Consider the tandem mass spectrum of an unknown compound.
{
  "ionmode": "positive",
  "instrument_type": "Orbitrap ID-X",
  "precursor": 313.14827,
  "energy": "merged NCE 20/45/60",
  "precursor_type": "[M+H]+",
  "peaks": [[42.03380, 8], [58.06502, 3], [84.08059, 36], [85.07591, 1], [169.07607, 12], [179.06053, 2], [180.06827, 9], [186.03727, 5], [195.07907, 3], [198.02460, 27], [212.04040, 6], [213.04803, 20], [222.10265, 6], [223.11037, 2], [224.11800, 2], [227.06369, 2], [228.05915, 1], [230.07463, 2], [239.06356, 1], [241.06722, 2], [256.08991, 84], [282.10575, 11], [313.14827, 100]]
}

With [M+H]+ as the ion type, we get M = 313.14827 - 1.0073 = 312.1410.
Searched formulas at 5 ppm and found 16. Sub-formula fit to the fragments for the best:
C11H19F3N4O3 +0.2 ppm, 85%
C17H20N4S +0.4 ppm, 100%
C16H22ClFN2O +1.7 ppm, 83%
C9H24N6O2S2 +2.5 ppm, 69%
Fragment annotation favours C17H20N4S, with a +0.4 ppm error and RDBE of 10.
Peak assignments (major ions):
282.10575 C16H16N3S+, loss of methylamine (CH5N)
256.08991 C14H14N3S+, loss of C3H7N
213.04803 C12H9N2S+, loss of C5H12N2
198.02460 C11H6N2S+, loss of C6H15N2
169.07607 C11H9N2+, loss of C6H12N2S
84.08059 C5H10N+, loss of C12H11N3S
42.03380 C2H4N+, loss of C15H17N3S
Confirmed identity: olanzapine, C17H20N4S, Cc1cc2c(s1)Nc1ccccc1N=C2N1CCN(C)CC1
